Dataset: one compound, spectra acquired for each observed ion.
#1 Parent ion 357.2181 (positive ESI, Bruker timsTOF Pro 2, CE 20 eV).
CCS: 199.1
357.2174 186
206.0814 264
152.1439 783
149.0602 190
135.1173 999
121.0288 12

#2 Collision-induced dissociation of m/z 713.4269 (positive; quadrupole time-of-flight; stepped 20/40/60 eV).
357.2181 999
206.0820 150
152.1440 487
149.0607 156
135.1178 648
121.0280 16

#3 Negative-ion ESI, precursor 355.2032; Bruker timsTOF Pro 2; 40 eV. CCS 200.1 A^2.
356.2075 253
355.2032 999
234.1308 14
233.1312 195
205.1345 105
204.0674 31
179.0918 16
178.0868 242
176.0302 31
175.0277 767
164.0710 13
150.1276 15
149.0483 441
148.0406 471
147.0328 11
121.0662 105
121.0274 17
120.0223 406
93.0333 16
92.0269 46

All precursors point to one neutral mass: 356.2108 from 357.2181 as [M+H]+, 356.2098 from 713.4269 as [2M+H]+, 356.2105 from 355.2032 as [M-H]-.
Question: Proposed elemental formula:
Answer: C21H28N2O3
Question: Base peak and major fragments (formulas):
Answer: from the [M-H]- precursor, 178.0868 C10H12NO2-; 175.0277 C9H5NO3-; 149.0483 C8H7NO2-; 148.0406 C8H6NO2-; 120.0223 C7H4O2-
Question: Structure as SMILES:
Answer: CCOc1ccc(C(=O)NCC(=O)NC23CC4CC(CC(C4)C2)C3)cc1
